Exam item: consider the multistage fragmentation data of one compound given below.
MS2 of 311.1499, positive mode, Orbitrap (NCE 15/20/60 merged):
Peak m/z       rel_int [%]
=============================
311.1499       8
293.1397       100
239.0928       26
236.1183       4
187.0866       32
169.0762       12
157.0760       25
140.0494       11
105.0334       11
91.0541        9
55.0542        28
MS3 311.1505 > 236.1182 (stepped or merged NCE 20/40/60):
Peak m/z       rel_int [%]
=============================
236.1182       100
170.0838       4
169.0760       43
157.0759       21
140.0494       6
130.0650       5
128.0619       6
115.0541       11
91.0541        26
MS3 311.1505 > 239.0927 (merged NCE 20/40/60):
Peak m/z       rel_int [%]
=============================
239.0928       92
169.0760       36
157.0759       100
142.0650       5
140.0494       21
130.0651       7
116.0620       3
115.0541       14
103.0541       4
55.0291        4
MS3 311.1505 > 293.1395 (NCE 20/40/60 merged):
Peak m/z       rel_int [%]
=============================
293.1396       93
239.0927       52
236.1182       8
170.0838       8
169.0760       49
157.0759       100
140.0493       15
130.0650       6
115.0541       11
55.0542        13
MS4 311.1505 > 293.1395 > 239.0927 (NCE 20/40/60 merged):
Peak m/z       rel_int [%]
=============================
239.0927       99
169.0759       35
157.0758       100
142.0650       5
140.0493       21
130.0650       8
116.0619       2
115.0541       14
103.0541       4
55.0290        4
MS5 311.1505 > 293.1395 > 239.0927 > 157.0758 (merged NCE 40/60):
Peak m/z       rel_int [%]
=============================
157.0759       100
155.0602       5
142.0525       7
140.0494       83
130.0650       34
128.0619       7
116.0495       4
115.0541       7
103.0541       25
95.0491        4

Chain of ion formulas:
C17H19N4O2+ -(C4H8O)-> C13H11N4O+
C17H19N4O2+ -(H2O)-> C17H17N4O+ -(C4H6)-> C13H11N4O+ -(C3H2N2O)-> C10H9N2+
ADDUCT	[M+H]+
FORMULA	C17H18N4O2
SMILES	OC(c1ccccc1)c1cnn(Cc2nc(CC3CC3)no2)c1
